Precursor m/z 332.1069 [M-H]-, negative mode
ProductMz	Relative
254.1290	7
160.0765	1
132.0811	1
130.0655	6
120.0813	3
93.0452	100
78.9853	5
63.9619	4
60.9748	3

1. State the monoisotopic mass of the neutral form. 333.1147
2. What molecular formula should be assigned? C16H19N3O3S
3. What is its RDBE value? 9
4. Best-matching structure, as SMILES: Cc1ccc(C)c(N(CC(=O)Nc2cccnc2)S(C)(=O)=O)c1
5. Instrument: Orbitrap ID-X
6. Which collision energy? NCE 60
